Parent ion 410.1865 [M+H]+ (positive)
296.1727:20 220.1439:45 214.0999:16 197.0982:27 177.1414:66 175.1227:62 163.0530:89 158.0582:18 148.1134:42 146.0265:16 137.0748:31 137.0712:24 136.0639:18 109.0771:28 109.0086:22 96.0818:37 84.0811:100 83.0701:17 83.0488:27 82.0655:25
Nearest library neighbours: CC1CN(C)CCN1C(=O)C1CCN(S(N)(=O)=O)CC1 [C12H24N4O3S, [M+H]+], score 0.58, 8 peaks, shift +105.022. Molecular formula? C18H27N5O4S. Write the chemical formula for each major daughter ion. 220.1439 C12H18N3O+, 175.1227 C11H15N2+, 163.0530 C5H11N2O2S+, 96.0818 C6H10N+, 84.0811 C5H10N+. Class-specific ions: 84.0811 = tetrahydropyridinium (piperidine type). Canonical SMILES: O=S(N)(=O)N1CCC(C(=O)Nc2cc(C(N)=O)ccc2N2CCCCC2)CC1. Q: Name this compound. N-[5-carbamoyl-2-(piperidin-1-yl)phenyl]-1-sulfamoylpiperidine-4-carboxamide. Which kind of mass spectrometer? Bruker timsTOF Pro 2. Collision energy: 60 eV. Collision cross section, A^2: 194.3.
